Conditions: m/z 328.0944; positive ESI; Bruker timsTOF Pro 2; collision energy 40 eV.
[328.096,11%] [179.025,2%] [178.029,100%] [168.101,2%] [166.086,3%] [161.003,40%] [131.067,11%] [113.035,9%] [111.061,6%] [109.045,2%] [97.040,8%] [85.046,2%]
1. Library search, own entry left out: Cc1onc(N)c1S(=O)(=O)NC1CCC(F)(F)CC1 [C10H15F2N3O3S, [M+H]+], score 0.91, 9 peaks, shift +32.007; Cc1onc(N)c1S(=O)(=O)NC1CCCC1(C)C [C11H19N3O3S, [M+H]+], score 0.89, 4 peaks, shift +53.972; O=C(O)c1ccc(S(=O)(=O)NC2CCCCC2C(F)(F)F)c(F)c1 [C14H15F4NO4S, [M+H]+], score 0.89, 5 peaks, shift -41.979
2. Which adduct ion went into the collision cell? [M+H]+
3. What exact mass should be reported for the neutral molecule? 327.0864
4. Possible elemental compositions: C11H16F3N3O3S (+2.1 ppm), C10H18ClF4NO4 (+3.3 ppm), C12H23FNO2PS2 (-6.3 ppm); 68 CHNOPSFCl formulas within 10 ppm
5. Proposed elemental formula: C11H16F3N3O3S
6. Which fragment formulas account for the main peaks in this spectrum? 131.067 C7H9F2+; 97.040 C4H5N2O+
7. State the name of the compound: 3-amino-5-methyl-N-[4-(trifluoromethyl)cyclohexyl]-1,2-oxazole-4-sulfonamide
8. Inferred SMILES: C1CC(C(F)(F)F)CCC1NS(=O)(=O)c1c(N)noc1C
